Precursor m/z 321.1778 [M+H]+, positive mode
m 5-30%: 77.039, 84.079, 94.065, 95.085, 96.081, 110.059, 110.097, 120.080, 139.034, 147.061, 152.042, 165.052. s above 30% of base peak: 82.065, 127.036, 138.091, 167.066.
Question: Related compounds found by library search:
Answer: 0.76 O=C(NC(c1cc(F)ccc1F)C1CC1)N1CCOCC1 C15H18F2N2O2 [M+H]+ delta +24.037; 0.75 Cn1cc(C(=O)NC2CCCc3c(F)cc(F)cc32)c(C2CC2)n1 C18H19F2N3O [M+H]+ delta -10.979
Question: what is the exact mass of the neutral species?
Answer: 320.1700
Question: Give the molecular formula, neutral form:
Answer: C18H22F2N2O
Question: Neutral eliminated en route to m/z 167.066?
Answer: C8H14N2O
Question: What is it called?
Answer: 9-{[3-(3,5-difluorophenyl)cyclobutyl]amino}-5-azaspiro[3.5]nonan-6-one
Question: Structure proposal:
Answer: C1(=O)CCC(NC2CC(c3cc(F)cc(F)c3)C2)C2(CCC2)N1
Question: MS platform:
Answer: Bruker timsTOF Pro 2
Question: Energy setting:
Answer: 40 eV
Question: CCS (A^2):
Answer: 177.5
